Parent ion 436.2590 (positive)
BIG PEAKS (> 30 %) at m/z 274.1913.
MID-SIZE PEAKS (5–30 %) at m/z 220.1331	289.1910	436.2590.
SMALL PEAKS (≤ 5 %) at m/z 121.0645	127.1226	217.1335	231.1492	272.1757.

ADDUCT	[M+H]+
FORMULA	C26H33N3O3
NAME	1-BENZYL-3-{4-[3-(2-METHOXYPHENYL)PROPANOYL]-1,4-DIAZEPAN-1-YL}PYRROLIDIN-2-ONE
SMILES	COc1ccccc1CCC(=O)N1CCCN(C2CCN(Cc3ccccc3)C2=O)CC1
INSTRUMENT	Orbitrap ID-X
COLLISION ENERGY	NCE 30%
